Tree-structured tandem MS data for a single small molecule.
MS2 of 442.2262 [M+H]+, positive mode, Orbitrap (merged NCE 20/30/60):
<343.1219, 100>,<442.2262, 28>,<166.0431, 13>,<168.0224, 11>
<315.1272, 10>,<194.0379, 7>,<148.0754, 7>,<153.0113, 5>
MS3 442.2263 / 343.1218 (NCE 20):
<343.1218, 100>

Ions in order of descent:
C23H32N5O2S+, minus C6H13N gives C17H19N4O2S+
- Formula: C23H31N5O2S
- Predicted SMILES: COc1ccccc1N1CCN(c2cc(SCC(=O)NC3CCCCC3)ncn2)CC1
- Annotated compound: N-CYCLOHEXYL-2-({6-[4-(2-METHOXYPHENYL)PIPERAZIN-1-YL]PYRIMIDIN-4-YL}SULFANYL)ACETAMIDE
